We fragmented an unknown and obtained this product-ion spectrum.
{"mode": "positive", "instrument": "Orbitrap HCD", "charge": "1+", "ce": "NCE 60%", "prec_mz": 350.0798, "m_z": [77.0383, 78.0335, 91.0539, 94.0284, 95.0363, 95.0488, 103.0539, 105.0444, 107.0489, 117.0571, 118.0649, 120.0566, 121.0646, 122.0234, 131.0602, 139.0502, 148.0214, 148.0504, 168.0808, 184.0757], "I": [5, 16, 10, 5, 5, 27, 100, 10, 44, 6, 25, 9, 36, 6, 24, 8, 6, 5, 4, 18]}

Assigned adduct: [M+H]+. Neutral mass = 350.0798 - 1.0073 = 349.0725 Da.
Within 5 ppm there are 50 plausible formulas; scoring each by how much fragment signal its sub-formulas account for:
C10H16ClN7O3S +0.4 ppm, 100%
C16H8FN7O2 +0.5 ppm, 98%
C15H15N3O5S -2.1 ppm, 100%
C13H9F2N7O3 -2.8 ppm, 100%
Tie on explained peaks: C15H15N3O5S vs C13H9F2N7O3. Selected C15H15N3O5S at -2.1 ppm, RDBE 10.
Given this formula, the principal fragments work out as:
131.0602 C8H7N2+, loss of C7H9NO5S
118.0649 C8H8N+, loss of C7H8N2O5S
103.0539 C8H7+, loss of C7H9N3O5S
91.0539 C7H7+, loss of C8H9N3O5S; benzyl/tropylium
78.0335 C5H4N+, loss of C10H12N2O5S
Fragment-to-structure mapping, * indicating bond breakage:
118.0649 *NCCc1ccc(*)cc1
103.0539 *CCc1ccc(*)cc1
91.0539 *Cc1ccc(*)cc1
78.0335 *c1ccnc(*)c1
Correct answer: O=C(NCCc1ccc(S(N)(=O)=O)cc1)c1ccnc(C(=O)O)c1 with formula C15H15N3O5S
